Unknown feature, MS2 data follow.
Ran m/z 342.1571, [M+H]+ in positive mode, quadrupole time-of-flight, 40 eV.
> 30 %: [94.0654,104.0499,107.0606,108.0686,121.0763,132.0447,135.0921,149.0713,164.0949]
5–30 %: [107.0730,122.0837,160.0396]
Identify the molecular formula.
C17H19N5O3
Structure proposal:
COC1CN(C(=O)COc2ccccc2C#N)CC1c1cn(C)nn1
Substance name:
2-{2-[(3S,4S)-3-methoxy-4-(1-methyl-1H-1,2,3-triazol-4-yl)pyrrolidin-1-yl]-2-oxoethoxy}benzonitrile
